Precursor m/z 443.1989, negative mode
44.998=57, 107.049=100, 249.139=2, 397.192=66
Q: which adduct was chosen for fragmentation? [M+HCOO]-
Which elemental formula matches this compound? C23H27FN2O3
Major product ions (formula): 397.192 C23H26FN2O3-
Neutral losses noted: CH2O2 (formic acid from the adduct) to 397.192
Notes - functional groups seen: amide, benzene ring, piperidine, aryl fluoride
What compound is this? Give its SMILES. Cc1cccc(OCC(=O)N2CCCC(C)(C(=O)NCc3cccc(F)c3)C2)c1
Q: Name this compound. N-[(3-FLUOROPHENYL)METHYL]-3-METHYL-1-[2-(3-METHYLPHENOXY)ACETYL]PIPERIDINE-3-CARBOXAMIDE
Instrument: Orbitrap ID-X
Collision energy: NCE 20
